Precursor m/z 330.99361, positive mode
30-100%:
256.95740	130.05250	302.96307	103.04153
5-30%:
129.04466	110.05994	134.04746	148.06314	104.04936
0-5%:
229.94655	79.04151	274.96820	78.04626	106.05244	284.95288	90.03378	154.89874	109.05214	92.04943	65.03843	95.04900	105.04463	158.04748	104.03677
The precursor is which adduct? [M+H]+
Which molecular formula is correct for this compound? C11H11IN2O2
Formula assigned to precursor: C11H12IN2O2+
Functional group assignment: ester; pyridine; imidazole
Deduced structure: CCOC(=O)c1nc2cc(C)ccn2c1I
Instrument: Orbitrap ID-X
Collision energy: NCE 60%
